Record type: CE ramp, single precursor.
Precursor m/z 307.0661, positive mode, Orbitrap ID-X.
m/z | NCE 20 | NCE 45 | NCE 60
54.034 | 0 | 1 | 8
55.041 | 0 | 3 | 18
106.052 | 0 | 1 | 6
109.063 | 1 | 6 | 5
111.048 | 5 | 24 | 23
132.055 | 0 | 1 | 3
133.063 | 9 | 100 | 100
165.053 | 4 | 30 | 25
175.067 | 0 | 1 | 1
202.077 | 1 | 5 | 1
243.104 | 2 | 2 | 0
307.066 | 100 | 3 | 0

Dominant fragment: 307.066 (C13H12FN4O2S+) at low energy, 133.063 (C7H7N3+) at high energy.
adduct	[M+H]+
fragments	133.063 C7H7N3+
formula	C13H11FN4O2S
smiles	Cc1nnc2ccc(S(=O)(=O)Nc3ccc(F)cc3)cn12
